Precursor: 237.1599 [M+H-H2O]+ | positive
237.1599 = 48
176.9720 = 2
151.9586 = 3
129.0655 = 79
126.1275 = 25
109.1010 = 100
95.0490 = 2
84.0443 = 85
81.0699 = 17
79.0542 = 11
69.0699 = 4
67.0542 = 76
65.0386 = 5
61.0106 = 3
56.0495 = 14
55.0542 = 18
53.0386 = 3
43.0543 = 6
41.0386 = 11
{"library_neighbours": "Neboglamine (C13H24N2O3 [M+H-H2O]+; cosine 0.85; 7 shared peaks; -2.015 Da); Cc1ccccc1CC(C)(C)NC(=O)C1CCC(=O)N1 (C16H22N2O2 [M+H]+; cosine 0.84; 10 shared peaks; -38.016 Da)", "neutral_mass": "254.1630", "candidate_formulas": "C13H22N2O3 (+0.6 ppm), C11H24F2N2S (+1.4 ppm), C8H23ClN6O (+3.9 ppm), C7H23N6O2P (+4.6 ppm); 5 CHNOPSFCl formulas within 5 ppm", "formula": "C13H22N2O3", "precursor_ion": "C13H21N2O2+", "smiles": "C1CC(=O)NC1C(=O)NCC1(O)CCCC(C)C1", "instrument": "Orbitrap ID-X, MSn scans merged into one pseudo-MS2", "collision_energy": "NCE 20/30/40/60 merged"}
